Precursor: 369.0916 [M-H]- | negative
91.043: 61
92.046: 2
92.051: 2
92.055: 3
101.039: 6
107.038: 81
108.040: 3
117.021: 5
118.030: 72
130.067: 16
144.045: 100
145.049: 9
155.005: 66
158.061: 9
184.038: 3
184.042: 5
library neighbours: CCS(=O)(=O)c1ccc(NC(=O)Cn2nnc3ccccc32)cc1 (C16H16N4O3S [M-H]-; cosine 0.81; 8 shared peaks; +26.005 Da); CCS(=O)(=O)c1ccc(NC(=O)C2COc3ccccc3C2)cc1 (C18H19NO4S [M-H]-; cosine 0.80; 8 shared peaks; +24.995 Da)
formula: C19H18N2O4S
smiles: C=C1c2ccccc2C(=O)N1CC(=O)Nc1ccc(S(=O)(=O)CC)cc1
instrument: Bruker timsTOF Pro 2
collision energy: 60 eV
ccs: 193.5
